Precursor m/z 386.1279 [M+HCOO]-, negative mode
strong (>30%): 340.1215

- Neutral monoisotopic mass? 341.1295
- Based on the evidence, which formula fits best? C19H20ClN3O
- Write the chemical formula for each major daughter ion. 340.1215 C19H19ClN3O-
- Deduced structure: NC(=O)CCNCC(c1ccccc1Cl)c1c[nH]c2ccccc12
- Which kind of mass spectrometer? Orbitrap ID-X
- CE: NCE 15%
